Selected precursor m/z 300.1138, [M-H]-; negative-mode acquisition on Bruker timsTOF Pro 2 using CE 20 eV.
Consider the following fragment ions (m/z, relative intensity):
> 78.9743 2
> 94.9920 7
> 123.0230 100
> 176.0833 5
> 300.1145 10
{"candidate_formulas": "C11H19N5O3S (+0.7 ppm), C10H21ClFN3O4 (+2.0 ppm), C18H20ClNO (-7.5 ppm); 35 CHNOPSFCl formulas within 10 ppm", "formula": "C11H19N5O3S", "fragments": "176.0833 C9H10N3O-; 123.0230 C2H7N2O2S-; 94.9920 H3N2O2S-", "smiles": "CCNS(=O)(=O)NC1CC(=O)N(C)C1c1ccnn1C", "name": "(4R,5R)-4-[(ethylsulfamoyl)amino]-1-methyl-5-(1-methyl-1H-pyrazol-5-yl)pyrrolidin-2-one"}
